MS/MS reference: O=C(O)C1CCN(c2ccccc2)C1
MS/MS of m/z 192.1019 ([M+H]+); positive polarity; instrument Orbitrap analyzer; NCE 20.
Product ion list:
high:
146.0964; 174.0914; 192.1018
mid:
106.0650
low:
69.0334
